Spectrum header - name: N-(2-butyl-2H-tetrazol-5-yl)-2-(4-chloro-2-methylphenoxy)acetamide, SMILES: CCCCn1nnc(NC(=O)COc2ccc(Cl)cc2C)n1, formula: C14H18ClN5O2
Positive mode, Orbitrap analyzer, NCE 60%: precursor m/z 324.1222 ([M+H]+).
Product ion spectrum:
155.0258 82
153.0214 23
127.0308 33
126.0409 55
125.0151 100
86.0458 23
57.0697 23
55.0289 24
